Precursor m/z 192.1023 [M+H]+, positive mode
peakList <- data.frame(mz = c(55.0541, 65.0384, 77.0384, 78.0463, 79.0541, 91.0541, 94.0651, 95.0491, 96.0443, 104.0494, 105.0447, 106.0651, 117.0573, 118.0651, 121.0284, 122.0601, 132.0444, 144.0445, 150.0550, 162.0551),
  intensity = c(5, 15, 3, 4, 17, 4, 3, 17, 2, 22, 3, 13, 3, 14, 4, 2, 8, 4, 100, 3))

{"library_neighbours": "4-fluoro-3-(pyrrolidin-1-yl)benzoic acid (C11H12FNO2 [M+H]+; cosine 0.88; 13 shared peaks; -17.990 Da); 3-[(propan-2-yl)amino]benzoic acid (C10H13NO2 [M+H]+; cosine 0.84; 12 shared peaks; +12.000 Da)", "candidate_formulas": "C11H13NO2 (+2.1 ppm), C8H14FNO3 (-3.9 ppm)", "formula": "C11H13NO2", "fragments": "150.0550 C8H8NO2+; 118.0651 C8H8N+; 104.0494 C7H6N+; 95.0491 C6H7O+; 79.0541 C6H7+", "diagnostic_ions": "77.0384 = phenyl", "smiles": "O=C(O)c1cccc(N2CCCC2)c1", "instrument": "Orbitrap ID-X", "collision_energy": "60% (normalized)"}
